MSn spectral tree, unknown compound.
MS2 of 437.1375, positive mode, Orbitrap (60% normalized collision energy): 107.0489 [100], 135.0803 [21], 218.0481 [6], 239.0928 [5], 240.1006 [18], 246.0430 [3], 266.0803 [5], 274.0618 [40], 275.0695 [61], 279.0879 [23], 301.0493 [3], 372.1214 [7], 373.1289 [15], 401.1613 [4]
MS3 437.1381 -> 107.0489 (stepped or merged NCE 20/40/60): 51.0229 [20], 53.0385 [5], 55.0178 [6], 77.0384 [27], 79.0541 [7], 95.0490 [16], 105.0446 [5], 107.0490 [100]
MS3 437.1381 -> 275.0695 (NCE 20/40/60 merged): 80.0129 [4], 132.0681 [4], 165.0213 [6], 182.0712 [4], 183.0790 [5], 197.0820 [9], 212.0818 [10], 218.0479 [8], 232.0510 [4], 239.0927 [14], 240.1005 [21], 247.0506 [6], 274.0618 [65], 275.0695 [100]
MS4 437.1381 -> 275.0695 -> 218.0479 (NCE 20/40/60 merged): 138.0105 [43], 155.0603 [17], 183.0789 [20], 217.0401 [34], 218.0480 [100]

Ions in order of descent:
C23H22ClN4O3+ -(C16H15ClN4O2)-> C7H7O+
C23H22ClN4O3+ -(C10H10O2)-> C13H12ClN4O+ -(C2H3NO)-> C11H9ClN3+
Adduct: [M+H]+
Formula: C23H21ClN4O3
Smiles: CCOc1ccc(CC(=O)Nc2cc(-c3cn4nc(OC)ccc4n3)ccc2Cl)cc1
